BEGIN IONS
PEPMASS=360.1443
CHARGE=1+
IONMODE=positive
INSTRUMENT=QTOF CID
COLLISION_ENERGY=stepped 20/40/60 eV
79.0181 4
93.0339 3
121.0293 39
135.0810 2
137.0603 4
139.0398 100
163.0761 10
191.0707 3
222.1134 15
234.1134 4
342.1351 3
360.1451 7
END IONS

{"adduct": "[M+H]+", "formula": "C19H21NO6", "smiles": "COc1ccc2c(c1)OCC(C(=O)N(C)Cc1cc(C(=O)O)c(C)o1)C2", "name": "5-{[1-(7-methoxy-3,4-dihydro-2H-1-benzopyran-3-yl)-N-methylformamido]methyl}-2-methylfuran-3-carboxylic acid"}
